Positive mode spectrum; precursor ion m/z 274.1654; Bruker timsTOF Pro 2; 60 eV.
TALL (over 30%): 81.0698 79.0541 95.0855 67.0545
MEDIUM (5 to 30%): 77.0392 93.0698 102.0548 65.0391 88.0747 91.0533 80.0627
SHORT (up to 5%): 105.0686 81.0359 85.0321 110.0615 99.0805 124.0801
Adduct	[M+H]+
Precursor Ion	C13H24NO5+
Formula	C13H23NO5
Rdbe	3
Groups	carboxylic acid, amide, methoxy
Smiles	O(C)CCN(CC(=O)O)C(=O)CCC1CCC(C)O1
